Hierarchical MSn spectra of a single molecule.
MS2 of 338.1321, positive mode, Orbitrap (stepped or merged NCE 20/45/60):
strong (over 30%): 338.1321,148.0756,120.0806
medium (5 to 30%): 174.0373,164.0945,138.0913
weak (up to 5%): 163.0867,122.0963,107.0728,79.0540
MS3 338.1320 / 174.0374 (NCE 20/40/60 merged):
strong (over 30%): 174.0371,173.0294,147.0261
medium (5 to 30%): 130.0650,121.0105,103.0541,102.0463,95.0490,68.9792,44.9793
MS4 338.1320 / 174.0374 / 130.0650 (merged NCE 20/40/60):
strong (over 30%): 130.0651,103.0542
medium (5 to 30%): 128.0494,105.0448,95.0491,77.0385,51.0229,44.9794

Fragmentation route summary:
C19H20N3OS+, minus C9H12N2O gives C10H8NS+, minus CS gives C9H8N+
ADDUCT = [M+H]+
FORMULA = C19H19N3OS
SMILES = CN(C)c1cccc(C(=O)NCc2cncc(-c3cccs3)c2)c1
